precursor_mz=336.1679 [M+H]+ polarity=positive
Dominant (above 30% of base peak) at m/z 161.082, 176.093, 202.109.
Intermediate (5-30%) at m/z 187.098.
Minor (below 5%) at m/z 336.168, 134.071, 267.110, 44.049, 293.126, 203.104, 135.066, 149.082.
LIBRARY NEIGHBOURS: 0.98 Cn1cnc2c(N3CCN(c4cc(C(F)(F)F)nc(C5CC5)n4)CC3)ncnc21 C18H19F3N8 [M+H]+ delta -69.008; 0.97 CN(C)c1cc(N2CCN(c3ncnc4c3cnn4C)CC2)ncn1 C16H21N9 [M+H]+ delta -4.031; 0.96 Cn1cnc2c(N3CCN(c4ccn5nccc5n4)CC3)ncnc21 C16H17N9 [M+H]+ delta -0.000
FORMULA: C16H17N9
FRAGMENTS: 202.109 C10H12N5+, 176.093 C8H10N5+, 161.082 C8H9N4+
SMILES: Cn1cnc2c(N3CCN(c4ncnc5cc[nH]c45)CC3)ncnc21
INSTRUMENT: Orbitrap ID-X
COLLISION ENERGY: 45% (normalized)
